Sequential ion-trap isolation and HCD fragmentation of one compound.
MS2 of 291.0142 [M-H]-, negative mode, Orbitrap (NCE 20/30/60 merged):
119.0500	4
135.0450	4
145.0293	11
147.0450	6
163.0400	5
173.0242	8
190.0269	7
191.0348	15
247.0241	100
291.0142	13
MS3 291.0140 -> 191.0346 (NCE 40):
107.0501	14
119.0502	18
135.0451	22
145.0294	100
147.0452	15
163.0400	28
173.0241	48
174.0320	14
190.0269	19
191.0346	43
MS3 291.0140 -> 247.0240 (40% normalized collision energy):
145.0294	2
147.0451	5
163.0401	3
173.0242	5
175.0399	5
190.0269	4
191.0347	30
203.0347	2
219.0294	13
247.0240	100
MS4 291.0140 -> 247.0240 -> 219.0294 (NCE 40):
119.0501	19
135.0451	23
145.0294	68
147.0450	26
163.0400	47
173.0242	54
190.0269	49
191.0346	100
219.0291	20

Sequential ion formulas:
C13H7O8- -(C3O4)-> C10H7O4-
C13H7O8- -(CO2)-> C12H7O6- -(CO)-> C11H7O5-
From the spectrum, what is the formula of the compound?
C13H8O8
Any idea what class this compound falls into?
Phenylpropanoids and polyketides > Isocoumarins and derivatives
How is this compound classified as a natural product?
Shikimates and Phenylpropanoids / Coumarins
Report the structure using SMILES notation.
O=C1CC(C(=O)O)c2c1oc(=O)c1cc(O)c(O)c(O)c21
Substance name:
(1S)-7,8,9-trihydroxy-3,5-dioxo-1,2-dihydrocyclopenta[c]isochromene-1-carboxylic acid
